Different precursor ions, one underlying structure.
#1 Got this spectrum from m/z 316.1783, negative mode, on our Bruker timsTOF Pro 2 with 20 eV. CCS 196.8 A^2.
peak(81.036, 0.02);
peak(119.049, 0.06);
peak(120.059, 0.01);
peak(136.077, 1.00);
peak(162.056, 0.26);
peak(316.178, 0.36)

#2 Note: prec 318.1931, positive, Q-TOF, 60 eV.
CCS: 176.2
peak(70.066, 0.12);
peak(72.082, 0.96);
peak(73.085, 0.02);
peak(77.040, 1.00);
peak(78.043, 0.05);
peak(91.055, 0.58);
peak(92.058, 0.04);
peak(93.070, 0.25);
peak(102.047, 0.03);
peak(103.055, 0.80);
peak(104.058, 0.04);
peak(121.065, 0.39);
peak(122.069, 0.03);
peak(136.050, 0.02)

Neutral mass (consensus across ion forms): 317.1856 from 316.1783 as [M-H]-, 317.1858 from 318.1931 as [M+H]+
What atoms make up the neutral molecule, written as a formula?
C16H23N5O2
Q: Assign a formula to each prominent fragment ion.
from the [M-H]- precursor, 162.056 C9H8NO2-; 136.077 C8H10NO-; 119.049 C8H7O-
Proposed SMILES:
CC(NC(=O)Nc1ccn(CCN(C)C)n1)c1cccc(O)c1
